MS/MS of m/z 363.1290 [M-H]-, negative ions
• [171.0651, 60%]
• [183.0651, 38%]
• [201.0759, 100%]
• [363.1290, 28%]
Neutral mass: 364.1369. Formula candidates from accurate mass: C15H24O10 (-1.8 ppm), C25H17FN2 (-3.6 ppm), C17H18F2N4O3 (+4.3 ppm); 50 CHNOPSFCl formulas within 5 ppm. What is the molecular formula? C15H24O10. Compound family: Organooxygen compounds. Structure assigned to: Dihydrocatalpol. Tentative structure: C1COC(OC2OC(CO)C(O)C(O)C2O)C2C1C(O)C1OC12CO. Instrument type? Orbitrap ID-X. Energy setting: 15% (normalized).
